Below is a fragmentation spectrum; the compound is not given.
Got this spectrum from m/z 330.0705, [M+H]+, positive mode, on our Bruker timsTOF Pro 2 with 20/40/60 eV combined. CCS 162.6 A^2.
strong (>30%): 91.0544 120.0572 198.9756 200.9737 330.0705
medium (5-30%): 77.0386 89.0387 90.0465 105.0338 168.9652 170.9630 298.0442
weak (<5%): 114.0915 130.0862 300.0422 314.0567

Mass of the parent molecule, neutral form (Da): 329.0627. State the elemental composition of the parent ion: C14H21BrNO3+. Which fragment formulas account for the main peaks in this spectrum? 198.9756 C8H8BrO+; 168.9652 C7H6Br+; 120.0572 C8H8O+; 105.0338 C7H5O+; 91.0544 C7H7+; 90.0465 C7H6+; 89.0387 C7H5+; 77.0386 C6H5+. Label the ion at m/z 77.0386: C6H5+. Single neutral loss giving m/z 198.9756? C6H13NO2. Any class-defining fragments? 91.0544 = benzyl/tropylium, 77.0386 = phenyl. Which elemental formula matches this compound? C14H20BrNO3. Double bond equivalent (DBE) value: 5. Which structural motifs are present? alcohol, methoxy, tertiary amine, benzene ring, pyrrolidine, aryl bromide. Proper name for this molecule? [(2S,4S)-1-[(2-bromo-5-methoxyphenyl)methyl]-4-methoxypyrrolidin-2-yl]methanol. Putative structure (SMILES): c1(CN2CC(OC)CC2CO)cc(OC)ccc1Br.
